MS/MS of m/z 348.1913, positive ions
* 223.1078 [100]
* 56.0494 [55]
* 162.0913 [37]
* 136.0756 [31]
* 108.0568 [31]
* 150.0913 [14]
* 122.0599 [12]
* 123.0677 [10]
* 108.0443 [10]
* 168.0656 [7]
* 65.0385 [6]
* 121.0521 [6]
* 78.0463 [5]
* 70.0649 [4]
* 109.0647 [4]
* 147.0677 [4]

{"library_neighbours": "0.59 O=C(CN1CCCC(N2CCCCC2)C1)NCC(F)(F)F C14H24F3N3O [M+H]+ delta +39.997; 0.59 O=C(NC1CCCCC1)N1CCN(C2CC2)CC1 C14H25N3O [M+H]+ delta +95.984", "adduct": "[M+H]+", "formula": "C18H25N3O4", "groups": "methoxy, urea, carbamate, benzene ring", "smiles": "COc1ccc(N2CC(CNC(=O)NC3CCCCC3)OC2=O)cc1", "instrument": "Orbitrap ID-X, MSn scans merged into one pseudo-MS2", "collision_energy": "NCE 15/20/40/60 merged"}
